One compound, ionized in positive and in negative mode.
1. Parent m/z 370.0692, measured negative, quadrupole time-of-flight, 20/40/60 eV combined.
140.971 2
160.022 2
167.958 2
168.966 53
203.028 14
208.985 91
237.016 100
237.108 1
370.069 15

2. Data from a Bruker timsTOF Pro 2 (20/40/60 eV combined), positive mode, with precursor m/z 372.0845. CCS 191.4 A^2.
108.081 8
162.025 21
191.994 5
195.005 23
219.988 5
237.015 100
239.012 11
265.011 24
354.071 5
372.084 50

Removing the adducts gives 371.0765 from 370.0692 as [M-H]-; 371.0772 from 372.0845 as [M+H]+.
1. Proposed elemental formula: C18H17N3O2S2
2. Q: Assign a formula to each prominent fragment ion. from the [M+H]+ precursor, 265.011 C11H9N2O2S2+; 237.015 C10H9N2OS2+; 195.005 C8H7N2S2+; 162.025 C8H6N2S+; 108.081 C7H10N+
3. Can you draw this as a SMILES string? C1CCSc2sc3nc(CC(=O)Nc4ccc(C)cc4)[nH]c(=O)c3c21
4. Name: N-(4-methylphenyl)-2-{3-oxo-8,10-dithia-4,6-diazatricyclo[7.4.0.0,2,7]trideca-1(9),2(7),5-trien-5-yl}acetamide
